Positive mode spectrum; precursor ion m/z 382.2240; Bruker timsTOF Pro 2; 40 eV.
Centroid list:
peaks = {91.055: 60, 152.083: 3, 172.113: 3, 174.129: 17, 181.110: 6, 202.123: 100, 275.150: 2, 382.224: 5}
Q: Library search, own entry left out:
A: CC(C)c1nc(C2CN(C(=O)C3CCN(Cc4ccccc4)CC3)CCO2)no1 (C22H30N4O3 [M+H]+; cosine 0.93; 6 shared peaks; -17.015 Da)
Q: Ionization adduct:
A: [M+H]+
Q: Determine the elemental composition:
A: C21H27N5O2
Q: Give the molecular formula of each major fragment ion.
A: 202.123 C13H16NO+, 181.110 C8H13N4O+, 174.129 C12H16N+, 172.113 C12H14N+, 91.055 C7H7+
Q: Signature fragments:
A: 91.055 = benzyl/tropylium
Q: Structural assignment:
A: Nc1nc(O)cc(C2CCN(C(=O)C3CCN(Cc4ccccc4)CC3)C2)n1
